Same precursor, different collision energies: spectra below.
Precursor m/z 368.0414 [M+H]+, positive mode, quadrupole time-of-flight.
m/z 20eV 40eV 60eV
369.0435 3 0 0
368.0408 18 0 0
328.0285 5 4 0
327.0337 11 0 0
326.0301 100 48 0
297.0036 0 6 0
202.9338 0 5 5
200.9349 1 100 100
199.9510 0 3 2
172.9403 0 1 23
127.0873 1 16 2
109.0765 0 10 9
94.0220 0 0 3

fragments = 326.0301 C13H14BrFN3O+, 172.9403 C6H3BrF+, 109.0765 C6H9N2+
formula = C15H15BrFN3O2
smiles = CC(=O)N1CCCC(c2noc(-c3ccc(Br)cc3F)n2)C1
